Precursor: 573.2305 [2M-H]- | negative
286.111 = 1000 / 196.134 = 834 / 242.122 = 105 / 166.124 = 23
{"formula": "C13H21NO4S", "fragments": "286.111 C13H20NO4S-; 242.122 C12H20NO2S-; 196.134 C11H18NO2-", "rdbe": "4", "smiles": "O=C(CCC1CCCCO1)NC1(C(=O)O)CCSC1", "instrument": "Bruker timsTOF Pro 2", "collision_energy": "20/40/60 eV combined", "ccs": "233.6"}
